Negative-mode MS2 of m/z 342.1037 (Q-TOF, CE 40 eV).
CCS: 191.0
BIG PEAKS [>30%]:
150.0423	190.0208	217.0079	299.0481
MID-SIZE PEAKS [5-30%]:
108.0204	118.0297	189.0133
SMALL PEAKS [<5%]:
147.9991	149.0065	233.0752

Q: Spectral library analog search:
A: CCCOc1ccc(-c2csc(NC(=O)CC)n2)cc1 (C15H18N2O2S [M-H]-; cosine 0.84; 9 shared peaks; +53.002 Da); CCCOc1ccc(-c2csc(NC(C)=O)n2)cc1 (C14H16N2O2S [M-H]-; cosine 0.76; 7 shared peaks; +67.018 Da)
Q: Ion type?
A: [M-H]-
Q: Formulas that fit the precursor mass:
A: C12H20ClF2N3O4 (-0.2 ppm), C13H24ClFNO4P (-1.7 ppm), C16H17N5O2S (+2.0 ppm), C15H21NO6S (+5.9 ppm); 72 CHNOPSFCl formulas within 10 ppm
Q: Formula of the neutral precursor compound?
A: C16H17N5O2S
Q: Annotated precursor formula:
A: C16H16N5O2S-
Q: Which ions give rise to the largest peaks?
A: 299.0481 C13H9N5O2S-, 233.0752 C12H13N2OS-, 217.0079 C10H5N2O2S-, 190.0208 C7H4N5S-, 189.0133 C9H5N2OS-, 108.0204 C4H2N3O-
Q: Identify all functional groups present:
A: amide, benzene ring, thiazole
Q: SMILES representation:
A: CC(C)Oc1ccc(-c2csc(NC(=O)Cn3cncn3)n2)cc1
